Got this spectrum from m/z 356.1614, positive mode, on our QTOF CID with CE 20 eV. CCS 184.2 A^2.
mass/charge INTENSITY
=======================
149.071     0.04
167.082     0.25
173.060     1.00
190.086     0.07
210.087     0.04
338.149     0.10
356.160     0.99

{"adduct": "[M+H]+", "neutral_losses": "H2O (water) to 338.149", "formula": "C19H21N3O4", "smiles": "CCc1c(C(=O)NC2COCC2Oc2cnn(C)c2)oc2ccccc12"}
